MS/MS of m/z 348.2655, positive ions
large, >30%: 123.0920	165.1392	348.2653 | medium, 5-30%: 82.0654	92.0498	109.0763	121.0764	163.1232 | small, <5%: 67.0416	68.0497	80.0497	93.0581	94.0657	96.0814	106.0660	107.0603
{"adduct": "[M+H]+", "candidate_formulas": "C13H33N9S (+0.8 ppm), C20H33N3O2 (+2.7 ppm), C15H34ClN7 (+5.2 ppm), C17H37N3O2S (-7.0 ppm), C15H31F2N7 (-7.7 ppm); 11 CHNOPSFCl formulas within 10 ppm", "formula": "C20H33N3O2", "fragments": "165.1392 C10H17N2+, 163.1232 C10H15N2+, 123.0920 C7H11N2+, 121.0764 C7H9N2+, 82.0654 C5H8N+", "rdbe": "6", "groups": "tertiary amine; pyridine; piperidine", "smiles": "CC(C)N(C)c1ccc(CN2CCC(OC3CCOCC3)CC2)cn1", "instrument": "Bruker timsTOF Pro 2", "collision_energy": "stepped 20/40/60 eV", "ccs": "195.7"}
